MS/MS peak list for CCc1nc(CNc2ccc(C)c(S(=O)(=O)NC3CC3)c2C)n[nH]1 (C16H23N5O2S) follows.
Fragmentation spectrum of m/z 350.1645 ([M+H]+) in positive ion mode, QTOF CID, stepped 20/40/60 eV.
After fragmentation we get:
MZ, RA
83.048, 4
98.072, 40
110.072, 16
111.080, 30
117.058, 6
118.066, 12
119.073, 14
120.081, 18
132.081, 24
174.105, 4
212.119, 12
214.121, 4
229.145, 100
241.100, 3
350.165, 40
